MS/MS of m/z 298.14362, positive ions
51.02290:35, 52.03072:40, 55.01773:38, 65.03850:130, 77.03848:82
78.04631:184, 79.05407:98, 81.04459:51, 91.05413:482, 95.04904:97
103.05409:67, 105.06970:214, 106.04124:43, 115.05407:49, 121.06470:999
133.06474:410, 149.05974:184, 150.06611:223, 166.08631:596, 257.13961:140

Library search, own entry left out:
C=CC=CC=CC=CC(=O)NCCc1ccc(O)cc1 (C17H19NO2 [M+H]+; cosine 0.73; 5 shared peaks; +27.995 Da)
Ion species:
[M+H]+
Predicted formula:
C18H19NO3
Formula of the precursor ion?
C18H20NO3+
Main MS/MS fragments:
257.13961 C16H19NO2+; 166.08631 C9H12NO2+; 149.05974 C9H9O2+; 133.06474 C9H9O+; 121.06470 C8H9O+; 105.06970 C8H9+; 91.05413 C7H7+; 78.04631 C6H6+
Index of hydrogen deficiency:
10
SMILES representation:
COc1cccc(CC(=O)NC2c3ccccc3CC2O)c1
MS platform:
Orbitrap ID-X, MSn scans merged into one pseudo-MS2
CE:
NCE 15/20/40/60 merged
